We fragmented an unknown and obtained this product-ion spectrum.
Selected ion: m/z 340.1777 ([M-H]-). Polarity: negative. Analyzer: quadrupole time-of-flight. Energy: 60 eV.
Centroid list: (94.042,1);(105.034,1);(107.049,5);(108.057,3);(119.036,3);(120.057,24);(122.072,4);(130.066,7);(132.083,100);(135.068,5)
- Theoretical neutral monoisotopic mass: 341.1852
- State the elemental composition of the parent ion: C18H22N5O2-
- Dominant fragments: 132.083 C9H10N-, 130.066 C9H8N-, 120.057 C6H6N3-
- Any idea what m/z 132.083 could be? C9H10N-
- Neutral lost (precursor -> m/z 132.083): C9H12N4O2
- Proposed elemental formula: C18H23N5O2
- Double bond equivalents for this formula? 10
- What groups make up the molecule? amide; pyridine
- Best-matching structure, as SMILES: n1c(C2CC2)ccc(C(=O)N(C)CC2OCCC2c2ncn[nH]2)c1C
- Substance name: 6-cyclopropyl-N,2-dimethyl-N-{[(2S,3S)-3-(1H-1,2,4-triazol-5-yl)oxolan-2-yl]methyl}pyridine-3-carboxamide
